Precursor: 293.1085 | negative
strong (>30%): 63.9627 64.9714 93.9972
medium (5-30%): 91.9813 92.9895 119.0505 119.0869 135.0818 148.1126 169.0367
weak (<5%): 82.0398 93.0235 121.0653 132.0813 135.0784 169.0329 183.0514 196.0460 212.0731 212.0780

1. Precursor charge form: [M-H]-
2. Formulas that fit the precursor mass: C13H18N4O2S (+2.5 ppm), C12H23ClN2O2S (-3.7 ppm), C12H20ClFN2O3 (+3.8 ppm), C15H19ClN2O2 (+7.7 ppm), C7H18ClF3N6O (-8.5 ppm); 32 CHNOPSFCl formulas within 10 ppm
3. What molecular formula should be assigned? C13H18N4O2S
4. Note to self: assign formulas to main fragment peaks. 196.0460 C9H10NO2S-, 119.0869 C9H11-, 93.9972 CH4NO2S-, 92.9895 CH3NO2S-, 91.9813 CH2NO2S-, 64.9714 HO2S-, 63.9627 O2S-
5. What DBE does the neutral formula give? 7
6. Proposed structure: CC(C)c1cccc(S(=O)(=O)N(C)Cc2nnc[nH]2)c1
7. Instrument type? Bruker timsTOF Pro 2
8. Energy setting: 60 eV
9. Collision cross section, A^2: 164.5
